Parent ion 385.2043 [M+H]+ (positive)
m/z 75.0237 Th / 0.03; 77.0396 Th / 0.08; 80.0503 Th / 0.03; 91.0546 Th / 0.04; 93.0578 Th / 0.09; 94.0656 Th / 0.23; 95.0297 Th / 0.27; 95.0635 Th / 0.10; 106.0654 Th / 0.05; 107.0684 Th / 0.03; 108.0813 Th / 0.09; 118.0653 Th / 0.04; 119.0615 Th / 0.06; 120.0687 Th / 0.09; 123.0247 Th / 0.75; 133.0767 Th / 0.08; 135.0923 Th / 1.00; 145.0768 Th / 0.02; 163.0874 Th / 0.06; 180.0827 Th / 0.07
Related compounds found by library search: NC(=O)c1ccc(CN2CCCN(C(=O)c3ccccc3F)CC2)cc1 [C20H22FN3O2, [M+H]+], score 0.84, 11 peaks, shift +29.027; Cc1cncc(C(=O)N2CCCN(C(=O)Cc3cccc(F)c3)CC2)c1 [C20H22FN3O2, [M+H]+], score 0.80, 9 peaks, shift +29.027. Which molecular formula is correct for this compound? C21H25FN4O2. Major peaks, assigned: 123.0247 C7H4FO+, 95.0297 C6H4F+, 94.0656 C6H8N+. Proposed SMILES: O=C(c1cccc(F)c1)N1CCCN(C(=O)C2CCc3cnn(C)c3C2)CC1. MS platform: Bruker timsTOF Pro 2. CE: 60 eV. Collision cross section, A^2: 184.5.
